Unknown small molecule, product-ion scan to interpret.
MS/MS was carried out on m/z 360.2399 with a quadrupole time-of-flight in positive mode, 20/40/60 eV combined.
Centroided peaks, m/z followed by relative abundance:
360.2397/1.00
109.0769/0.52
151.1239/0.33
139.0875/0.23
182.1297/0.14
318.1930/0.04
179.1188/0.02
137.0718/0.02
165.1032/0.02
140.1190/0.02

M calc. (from [M+H]+): 360.2399 - 1.0073 = 359.2326 Da
Mass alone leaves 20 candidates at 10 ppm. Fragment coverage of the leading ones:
C19H29N5O2 +1.4 ppm, 100%
C14H30ClN9 +3.8 ppm, 100%
C17H28F3N5 +8.2 ppm, 100%
C19H29N5O2 or C14H30ClN9? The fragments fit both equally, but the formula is C19H29N5O2 (+1.4 ppm, RDBE 8).
With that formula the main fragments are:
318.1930 C16H24N5O2+, loss of propene (C3H6)
182.1297 C9H16N3O+, loss of C10H14N2O
151.1239 C9H15N2+, loss of C10H15N3O2
139.0875 C7H11N2O+, loss of C12H19N3O
109.0769 C6H9N2+, loss of C13H21N3O2
Suggested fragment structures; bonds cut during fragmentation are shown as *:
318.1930 *n1nc(C)c(CC(=O)N2CCCC(c3nnc(C)o3)C2C)c1C
182.1297 *N1CCCC(c2nnc(C)o2)C1C
151.1239 *Cc1c(C)nn(C(C)C)c1C
109.0769 *Cc1c(C)nn(*)c1C
In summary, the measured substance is Cc1nnc(C2CCCN(C(=O)Cc3c(C)nn(C(C)C)c3C)C2C)o1, of composition C19H29N5O2.
